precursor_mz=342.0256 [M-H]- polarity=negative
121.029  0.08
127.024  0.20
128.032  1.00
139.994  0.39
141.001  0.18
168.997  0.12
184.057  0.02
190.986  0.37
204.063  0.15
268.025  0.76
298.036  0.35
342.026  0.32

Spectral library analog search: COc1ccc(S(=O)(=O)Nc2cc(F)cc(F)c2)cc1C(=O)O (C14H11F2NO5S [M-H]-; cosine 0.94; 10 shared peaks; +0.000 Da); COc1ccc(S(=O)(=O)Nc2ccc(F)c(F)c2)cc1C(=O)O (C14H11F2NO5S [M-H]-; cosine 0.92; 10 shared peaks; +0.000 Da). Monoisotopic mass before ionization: 343.0326. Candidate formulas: C14H11F2NO5S (+0.8 ppm), C12H6ClN9O2 (-1.2 ppm), C12H13F4NO2S2 (+1.4 ppm), C10H13ClF2N3O4P (+8.3 ppm); 107 CHNOPSFCl formulas within 10 ppm. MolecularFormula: C14H11F2NO5S. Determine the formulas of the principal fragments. 298.036 C13H10F2NO3S-, 268.025 C12H8F2NO2S-, 190.986 C6H3F2NO2S-, 168.997 C7H5O3S-, 141.001 C6H5O2S-, 139.994 C6H4O2S-, 128.032 C6H4F2N-, 121.029 C7H5O2-. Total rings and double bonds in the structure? 9. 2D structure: COc1ccc(S(=O)(=O)Nc2cc(F)ccc2F)cc1C(=O)O. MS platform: Bruker timsTOF Pro 2. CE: 20 eV. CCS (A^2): 171.8.
